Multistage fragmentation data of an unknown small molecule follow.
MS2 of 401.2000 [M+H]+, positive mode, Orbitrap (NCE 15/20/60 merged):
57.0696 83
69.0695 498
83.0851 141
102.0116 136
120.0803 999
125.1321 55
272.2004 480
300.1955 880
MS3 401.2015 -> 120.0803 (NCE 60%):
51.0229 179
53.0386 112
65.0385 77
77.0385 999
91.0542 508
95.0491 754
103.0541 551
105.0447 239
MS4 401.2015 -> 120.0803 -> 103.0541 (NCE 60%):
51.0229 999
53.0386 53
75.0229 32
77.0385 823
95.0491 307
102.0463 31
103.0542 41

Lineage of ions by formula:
C21H29N4O2S+ -(C13H19N3O2S)-> C8H10N+ -(H3N)-> C8H7+
Question: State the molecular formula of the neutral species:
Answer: C21H28N4O2S
Question: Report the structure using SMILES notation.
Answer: CC(C)C1CCC(C(=O)NC(Cc2ccccc2)C(=O)Nc2nncs2)CC1
